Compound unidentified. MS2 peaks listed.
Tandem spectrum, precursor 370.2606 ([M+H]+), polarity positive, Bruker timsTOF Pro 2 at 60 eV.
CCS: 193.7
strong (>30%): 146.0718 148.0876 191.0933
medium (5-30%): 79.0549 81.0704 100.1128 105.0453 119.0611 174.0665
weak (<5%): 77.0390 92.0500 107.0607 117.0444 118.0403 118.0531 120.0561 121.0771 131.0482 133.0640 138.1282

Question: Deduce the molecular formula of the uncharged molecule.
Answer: C21H31N5O
Question: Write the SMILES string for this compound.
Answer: Cc1cc(C(=O)NC2CCC(N3CCC(C)CC3)CC2)c2cnn(C)c2n1
